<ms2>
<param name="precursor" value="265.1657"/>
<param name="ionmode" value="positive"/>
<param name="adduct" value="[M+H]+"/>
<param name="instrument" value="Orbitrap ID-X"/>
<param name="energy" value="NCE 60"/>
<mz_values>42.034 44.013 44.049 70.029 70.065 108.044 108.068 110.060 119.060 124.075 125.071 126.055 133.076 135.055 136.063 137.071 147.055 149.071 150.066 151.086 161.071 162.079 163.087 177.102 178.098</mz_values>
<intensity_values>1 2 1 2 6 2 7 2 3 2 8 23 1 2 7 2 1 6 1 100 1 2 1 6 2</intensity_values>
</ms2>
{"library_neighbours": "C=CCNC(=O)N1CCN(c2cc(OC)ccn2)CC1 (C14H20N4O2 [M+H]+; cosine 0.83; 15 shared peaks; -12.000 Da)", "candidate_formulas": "C13H20N4O2 (-0.8 ppm), C13H28OS2 (+1.0 ppm), C8H21ClN8 (+2.5 ppm), C12H24O6 (+4.3 ppm)", "formula": "C13H20N4O2", "rdbe": "6", "smiles": "CCNC(=O)N1CCN(c2cc(OC)ccn2)CC1"}
